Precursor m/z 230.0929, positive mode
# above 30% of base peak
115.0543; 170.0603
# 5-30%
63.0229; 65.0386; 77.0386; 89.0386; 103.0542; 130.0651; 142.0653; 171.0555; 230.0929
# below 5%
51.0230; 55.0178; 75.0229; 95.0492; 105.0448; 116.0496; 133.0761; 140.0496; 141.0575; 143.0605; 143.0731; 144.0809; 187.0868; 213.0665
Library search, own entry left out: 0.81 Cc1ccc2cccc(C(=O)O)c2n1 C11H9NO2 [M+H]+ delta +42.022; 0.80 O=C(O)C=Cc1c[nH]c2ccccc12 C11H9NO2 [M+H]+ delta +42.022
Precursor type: [M+H]+
Calc. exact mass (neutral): 229.0851
Neutral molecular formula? C12H11N3O2
Instrument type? Orbitrap ID-X, MSn scans merged into one pseudo-MS2
Collision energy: stepped or merged NCE 15/20/40/60
